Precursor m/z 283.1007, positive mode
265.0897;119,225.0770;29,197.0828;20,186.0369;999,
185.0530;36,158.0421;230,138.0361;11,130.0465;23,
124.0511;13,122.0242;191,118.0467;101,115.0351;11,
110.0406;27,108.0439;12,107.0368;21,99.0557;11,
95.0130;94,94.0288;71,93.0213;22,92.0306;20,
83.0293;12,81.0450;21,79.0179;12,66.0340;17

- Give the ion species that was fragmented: [M+H]+
- Candidate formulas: C12H12F2N4O2 (+2.1 ppm), C16H20Cl2 (-2.8 ppm), C14H18O4S (+3.0 ppm), C17H15ClN2 (+3.7 ppm); 30 CHNOPSFCl formulas within 10 ppm
- From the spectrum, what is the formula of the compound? C12H12F2N4O2
- Assigned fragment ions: 265.0897 C12H11F2N4O+; 186.0369 C8H6F2NO2+; 158.0421 C7H6F2NO+; 122.0242 C6H4NO2+; 94.0288 C5H4NO+
- Report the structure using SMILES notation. Cc1cnc(NC(=O)c2ccc(OCC(F)F)nc2)[nH]1
- What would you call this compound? 6-(2,2-difluoroethoxy)-N-(5-methyl-1H-imidazol-2-yl)pyridine-3-carboxamide
- Instrument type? Bruker timsTOF Pro 2
- Energy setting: 40 eV
- CCS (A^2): 167.6
